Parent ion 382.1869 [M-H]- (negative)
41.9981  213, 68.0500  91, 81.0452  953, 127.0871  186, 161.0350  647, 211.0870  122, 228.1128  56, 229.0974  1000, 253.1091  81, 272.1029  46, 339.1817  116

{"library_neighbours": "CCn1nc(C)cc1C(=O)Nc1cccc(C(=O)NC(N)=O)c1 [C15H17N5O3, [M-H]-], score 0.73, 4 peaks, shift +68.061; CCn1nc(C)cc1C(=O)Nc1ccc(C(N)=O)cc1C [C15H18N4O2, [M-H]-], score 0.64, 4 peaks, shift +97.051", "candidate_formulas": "C13H30N5O6P (+2.1 ppm), C17H35Cl2N3S (+3.4 ppm), C18H27F2N5S (-3.5 ppm), C20H25N5O3 (-4.1 ppm); 28 CHNOPSFCl formulas within 5 ppm", "formula": "C20H25N5O3", "precursor_ion": "C20H24N5O3-", "smiles": "CCn1nc(C)cc1C(=O)Nc1ccccc1C(=O)N1CCC(C(N)=O)CC1", "instrument": "Orbitrap ID-X", "collision_energy": "NCE 45%"}
